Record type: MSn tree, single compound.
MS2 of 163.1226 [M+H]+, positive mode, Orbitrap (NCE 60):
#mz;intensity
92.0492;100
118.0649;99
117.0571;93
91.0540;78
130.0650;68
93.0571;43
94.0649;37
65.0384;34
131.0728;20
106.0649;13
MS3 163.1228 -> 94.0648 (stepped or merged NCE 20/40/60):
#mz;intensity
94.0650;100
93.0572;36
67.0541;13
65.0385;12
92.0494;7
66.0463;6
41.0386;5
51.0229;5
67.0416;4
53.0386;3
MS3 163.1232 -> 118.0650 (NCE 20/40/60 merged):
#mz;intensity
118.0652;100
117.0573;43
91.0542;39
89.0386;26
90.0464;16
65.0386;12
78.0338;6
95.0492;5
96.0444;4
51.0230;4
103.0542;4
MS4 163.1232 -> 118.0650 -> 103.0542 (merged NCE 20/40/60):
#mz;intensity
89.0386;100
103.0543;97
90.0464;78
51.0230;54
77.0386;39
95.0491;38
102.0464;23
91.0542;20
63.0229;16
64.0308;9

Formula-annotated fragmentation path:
C10H15N2+ -(C4H7N)-> C6H8N+
C10H15N2+ -(C2H7N)-> C8H8N+ -(HN)-> C8H7+
FORMULA	C10H14N2
SMILES	c1cncc(C2CCCCN2)c1
NAME	3-(piperidin-2-yl)pyridine
